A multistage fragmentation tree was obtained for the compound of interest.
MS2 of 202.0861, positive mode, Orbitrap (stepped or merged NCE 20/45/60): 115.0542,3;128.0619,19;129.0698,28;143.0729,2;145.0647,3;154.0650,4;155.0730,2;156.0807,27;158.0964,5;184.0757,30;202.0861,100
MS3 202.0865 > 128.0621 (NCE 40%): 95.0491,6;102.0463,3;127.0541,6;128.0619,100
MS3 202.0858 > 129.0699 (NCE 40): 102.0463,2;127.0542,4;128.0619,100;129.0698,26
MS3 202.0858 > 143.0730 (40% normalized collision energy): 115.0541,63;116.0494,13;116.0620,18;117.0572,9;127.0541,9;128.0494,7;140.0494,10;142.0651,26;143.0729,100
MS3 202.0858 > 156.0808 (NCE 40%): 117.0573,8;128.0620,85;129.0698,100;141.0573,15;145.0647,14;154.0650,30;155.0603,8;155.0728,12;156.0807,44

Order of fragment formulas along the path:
C12H12NO2+ -(C2H3O2)-> C10H9N+
C12H12NO2+ -(CH2O2)-> C11H10N+
Precursor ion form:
[M+H]+
Elemental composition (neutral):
C12H11NO2
Identify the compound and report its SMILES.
Cc1nc2ccccc2c(C)c1C(=O)O
